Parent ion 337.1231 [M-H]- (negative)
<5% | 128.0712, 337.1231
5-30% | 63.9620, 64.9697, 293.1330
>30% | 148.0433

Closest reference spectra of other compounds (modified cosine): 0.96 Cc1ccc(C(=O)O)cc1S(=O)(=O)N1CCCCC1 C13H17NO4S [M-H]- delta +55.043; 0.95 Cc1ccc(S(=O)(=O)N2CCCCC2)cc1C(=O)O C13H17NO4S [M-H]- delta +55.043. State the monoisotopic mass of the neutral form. 338.1300. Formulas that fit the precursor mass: C16H22N2O4S (+1.0 ppm), C13H20F6O3 (-3.8 ppm), C13H20F2N2O6 (+4.2 ppm); 34 CHNOPSFCl formulas within 5 ppm. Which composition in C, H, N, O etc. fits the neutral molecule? C16H22N2O4S. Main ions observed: 293.1330 C15H21N2O2S-, 148.0433 C5H10NO2S-, 64.9697 HO2S-. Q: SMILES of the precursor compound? O=C(O)C1CCCN(S(=O)(=O)N(Cc2ccccc2)C2CC2)C1. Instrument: Orbitrap ID-X. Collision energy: NCE 30.
